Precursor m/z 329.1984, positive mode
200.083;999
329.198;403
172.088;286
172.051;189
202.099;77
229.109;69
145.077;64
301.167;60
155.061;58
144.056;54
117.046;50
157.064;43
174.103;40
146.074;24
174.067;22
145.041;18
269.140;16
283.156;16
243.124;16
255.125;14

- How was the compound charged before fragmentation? [M+H]+
- State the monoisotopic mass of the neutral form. 328.1899
- Candidate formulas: C15H25FN4O3 (+0.2 ppm), C12H30Cl2N6 (+0.7 ppm), C9H26FN8O2P (+3.3 ppm), C18H24N4O2 (+3.6 ppm); 27 CHNOPSFCl formulas within 10 ppm
- Determine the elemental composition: C18H24N4O2
- Candidate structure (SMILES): CCNc1ncnc2cc(C(=O)N3CCC(COCC)C3)ccc12
- Which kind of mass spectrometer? Bruker timsTOF Pro 2
- CE: 40 eV
